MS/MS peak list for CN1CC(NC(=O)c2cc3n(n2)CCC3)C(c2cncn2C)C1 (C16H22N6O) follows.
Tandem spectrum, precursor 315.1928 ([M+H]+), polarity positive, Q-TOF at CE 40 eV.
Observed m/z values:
peak_list = {135.0561: 100, 123.0926: 24, 164.1190: 18, 121.0769: 17, 109.0767: 14, 162.1033: 13, 272.1512: 10, 133.0767: 9, 258.1354: 7, 95.0613: 4, 315.1937: 4, 82.0652: 4}
Collision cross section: 182.3
